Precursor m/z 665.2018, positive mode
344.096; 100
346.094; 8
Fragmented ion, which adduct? [2M+Na]+. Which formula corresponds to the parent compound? C14H16FN5OS. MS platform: Bruker timsTOF Pro 2. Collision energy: 20 eV. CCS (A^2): 239.9.
